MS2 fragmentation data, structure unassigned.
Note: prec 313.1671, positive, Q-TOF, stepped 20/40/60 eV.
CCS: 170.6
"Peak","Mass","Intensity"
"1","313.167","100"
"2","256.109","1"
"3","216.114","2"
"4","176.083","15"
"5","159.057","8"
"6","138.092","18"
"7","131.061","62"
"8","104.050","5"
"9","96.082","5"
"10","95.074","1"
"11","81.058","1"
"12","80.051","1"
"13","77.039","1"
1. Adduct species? [M+H]+
2. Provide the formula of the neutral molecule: C17H20N4O2
3. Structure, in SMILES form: CCC(NC(=O)Cc1c[nH]c2ncccc12)c1c(C)noc1C
